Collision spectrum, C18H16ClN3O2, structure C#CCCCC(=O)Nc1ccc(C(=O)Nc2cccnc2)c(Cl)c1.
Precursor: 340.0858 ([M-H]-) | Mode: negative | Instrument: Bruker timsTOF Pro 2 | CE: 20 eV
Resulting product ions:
LARGE (above 30% of base peak) | 340.0867 [C18H15ClN3O2-] / 272.0240 [C13H7ClN3O2-]
MEDIUM (5-30%) | 304.1103 [C18H14N3O2-] / 246.0455 [C12H9ClN3O-]
SMALL (below 5%) | 298.0769 [C16H13ClN3O-] / 236.0475 / 220.0536 [C12H11ClNO-] / 151.9903 [C7H3ClNO-]
Collision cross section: 186.9
